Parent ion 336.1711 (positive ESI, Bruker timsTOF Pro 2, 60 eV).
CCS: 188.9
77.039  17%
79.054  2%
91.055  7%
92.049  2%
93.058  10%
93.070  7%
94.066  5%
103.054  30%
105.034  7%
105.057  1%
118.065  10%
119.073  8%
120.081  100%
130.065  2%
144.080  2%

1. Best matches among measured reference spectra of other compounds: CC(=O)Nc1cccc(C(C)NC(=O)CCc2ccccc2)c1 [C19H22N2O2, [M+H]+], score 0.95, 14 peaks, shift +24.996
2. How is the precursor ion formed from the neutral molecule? [M+H]+
3. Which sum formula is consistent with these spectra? C20H21N3O2
4. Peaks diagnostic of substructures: 91.055 = benzyl/tropylium, 77.039 = phenyl
5. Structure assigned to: N-[3-(1-{[(5-phenyl-1,2-oxazol-3-yl)methyl]amino}ethyl)phenyl]acetamide
6. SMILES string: c1(CNC(C)c2cccc(NC(C)=O)c2)cc(-c2ccccc2)on1
